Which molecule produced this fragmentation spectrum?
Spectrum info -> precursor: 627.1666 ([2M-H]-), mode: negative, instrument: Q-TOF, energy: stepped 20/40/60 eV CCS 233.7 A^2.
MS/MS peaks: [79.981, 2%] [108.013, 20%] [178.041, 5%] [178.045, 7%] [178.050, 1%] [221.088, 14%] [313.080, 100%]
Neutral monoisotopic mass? 314.0871. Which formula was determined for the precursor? C24H35N8O4S4-. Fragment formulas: 313.080 C12H17N4O2S2-; 221.088 C10H13N4S-; 108.013 C2H6NO2S-. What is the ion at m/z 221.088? C10H13N4S-. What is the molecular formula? C12H18N4O2S2. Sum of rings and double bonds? 6. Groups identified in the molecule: sulfonamide; thiophene; pyrimidine. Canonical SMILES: O=S(=O)(CC)NCCNc1ncnc2sc(CC)cc12. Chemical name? N-[2-({6-ethylthieno[2,3-d]pyrimidin-4-yl}amino)ethyl]ethane-1-sulfonamide.
